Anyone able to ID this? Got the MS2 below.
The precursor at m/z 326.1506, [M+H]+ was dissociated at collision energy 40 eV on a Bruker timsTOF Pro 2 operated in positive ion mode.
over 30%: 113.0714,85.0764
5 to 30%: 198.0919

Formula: C18H19N3O3
Smiles: O=C1CN(CC(=O)Nc2ccccc2Oc2ccccc2)CCN1
